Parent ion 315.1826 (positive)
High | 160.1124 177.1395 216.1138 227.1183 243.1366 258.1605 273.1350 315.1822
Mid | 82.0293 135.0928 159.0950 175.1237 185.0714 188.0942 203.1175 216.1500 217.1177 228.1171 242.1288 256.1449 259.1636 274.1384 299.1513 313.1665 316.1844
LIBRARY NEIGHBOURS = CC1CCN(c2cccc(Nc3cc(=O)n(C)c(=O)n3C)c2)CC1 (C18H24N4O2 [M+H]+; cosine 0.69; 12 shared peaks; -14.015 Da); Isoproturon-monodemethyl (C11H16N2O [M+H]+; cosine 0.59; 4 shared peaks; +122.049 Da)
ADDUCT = [M+H]+
FORMULA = C17H22N4O2
NAME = 1,3-dimethyl-6-{[4-methyl-3-(pyrrolidin-1-yl)phenyl]amino}-1,2,3,4-tetrahydropyrimidine-2,4-dione
SMILES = Cc1ccc(Nc2cc(=O)n(C)c(=O)n2C)cc1N1CCCC1
INSTRUMENT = Bruker timsTOF Pro 2
COLLISION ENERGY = 40 eV
CCS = 183.2
